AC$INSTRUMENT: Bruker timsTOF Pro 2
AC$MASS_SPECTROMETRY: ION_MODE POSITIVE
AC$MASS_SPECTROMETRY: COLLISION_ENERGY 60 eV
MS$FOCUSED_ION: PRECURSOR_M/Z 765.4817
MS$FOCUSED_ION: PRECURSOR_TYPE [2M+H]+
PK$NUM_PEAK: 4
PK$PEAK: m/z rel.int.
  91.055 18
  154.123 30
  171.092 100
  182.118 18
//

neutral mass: 382.2369
formula: C22H30N4O2
precursor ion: C44H61N8O4+
smiles: CN(Cc1cnn(Cc2ccccc2)c1)C(=O)C1CCCN1C(=O)C(C)(C)C
name: N-[(1-benzyl-1H-pyrazol-4-yl)methyl]-1-(2,2-dimethylpropanoyl)-N-methylpyrrolidine-2-carboxamide
